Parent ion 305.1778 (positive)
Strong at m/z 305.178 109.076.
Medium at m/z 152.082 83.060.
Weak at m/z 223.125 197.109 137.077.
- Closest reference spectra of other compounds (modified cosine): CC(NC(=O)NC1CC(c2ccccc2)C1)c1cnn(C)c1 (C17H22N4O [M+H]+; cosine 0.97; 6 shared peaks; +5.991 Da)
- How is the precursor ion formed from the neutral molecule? [M+H]+
- Molecular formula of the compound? C16H21FN4O
- Elemental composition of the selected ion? C16H22FN4O+
- Assign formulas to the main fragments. 223.125 C12H16FN2O+, 197.109 C10H14FN2O+, 152.082 C7H10N3O+, 137.077 C9H10F+, 109.076 C6H9N2+, 83.060 C4H7N2+
- Best-matching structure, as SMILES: Cc1cc(F)ccc1CCNC(=O)NC(C)c1cnn(C)c1
- Instrument: Bruker timsTOF Pro 2
- Energy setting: 20 eV
- CCS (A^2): 164.0
